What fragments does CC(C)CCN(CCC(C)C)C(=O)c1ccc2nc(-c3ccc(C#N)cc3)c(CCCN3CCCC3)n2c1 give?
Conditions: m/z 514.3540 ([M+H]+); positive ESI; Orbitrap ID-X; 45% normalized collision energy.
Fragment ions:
84.081:100[C5H10N+] 288.114:79[C18H14N3O+] 260.082:45[C16H10N3O+] 357.172:11[C22H21N4O+] 110.096:11[C7H12N+] 514.355:8[C32H44N5O+] 290.130:4[C18H16N3O+] 443.282:3[C28H35N4O+]
